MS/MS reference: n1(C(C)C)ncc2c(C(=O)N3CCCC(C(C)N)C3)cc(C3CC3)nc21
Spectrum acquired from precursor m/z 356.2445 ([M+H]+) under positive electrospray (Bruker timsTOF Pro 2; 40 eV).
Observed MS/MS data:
158.072 9 C9H8N3+
186.067 13 C10H8N3O+
200.119 93 C12H14N3+
228.114 100 C13H14N3O+
269.141 8 C15H17N4O+
297.172 13 C17H21N4O+
CCS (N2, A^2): 198.7
